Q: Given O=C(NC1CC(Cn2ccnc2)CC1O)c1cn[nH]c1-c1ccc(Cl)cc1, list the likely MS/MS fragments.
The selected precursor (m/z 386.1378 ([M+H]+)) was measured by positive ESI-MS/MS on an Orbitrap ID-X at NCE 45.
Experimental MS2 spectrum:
222.0427=12
205.0160=100
114.0909=6
97.0644=9
96.0804=49
79.0538=7
69.0444=25
